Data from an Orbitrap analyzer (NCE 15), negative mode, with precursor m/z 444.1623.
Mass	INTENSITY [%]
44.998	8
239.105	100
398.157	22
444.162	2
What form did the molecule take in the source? [M+HCOO]-
Which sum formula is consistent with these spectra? C18H21N7O4
Which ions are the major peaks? 398.157 C18H20N7O4-; 239.105 C12H11N6-
Losses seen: CH2O2 (formic acid from the adduct) to 398.157
Can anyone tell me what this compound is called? Ab-meca
Please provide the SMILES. CNC(=O)C1OC(n2cnc3c(NCc4ccc(N)cc4)ncnc32)C(O)C1O
